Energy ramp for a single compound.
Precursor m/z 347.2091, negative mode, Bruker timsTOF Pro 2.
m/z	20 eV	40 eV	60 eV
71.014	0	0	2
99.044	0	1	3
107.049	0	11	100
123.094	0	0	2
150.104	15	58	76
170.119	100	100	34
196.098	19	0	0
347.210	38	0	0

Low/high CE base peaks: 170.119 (C9H16NO2-) / 107.049 (C7H7O-).
Adduct: [M-H]-
Fragments: 196.098 C10H14NO3-, 170.119 C9H16NO2-, 150.104 C8H12N3-, 107.049 C7H7O-
Formula: C18H28N4O3
Smiles: CC(C)Cc1ncc(NC(=O)NC(C)C2CC(C(=O)O)C2(C)C)cn1
